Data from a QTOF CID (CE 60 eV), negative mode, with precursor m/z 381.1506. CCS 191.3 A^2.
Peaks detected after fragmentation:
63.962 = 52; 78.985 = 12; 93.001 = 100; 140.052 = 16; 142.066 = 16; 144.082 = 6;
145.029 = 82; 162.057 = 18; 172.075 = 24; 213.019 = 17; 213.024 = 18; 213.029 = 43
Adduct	[M+HCOO]-
Neutral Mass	336.1508
Formula	C17H24N2O3S
Smiles	c1(CNC(=O)N2CCS(=O)(=O)C(C)C2C)ccc2c(c1)CCC2
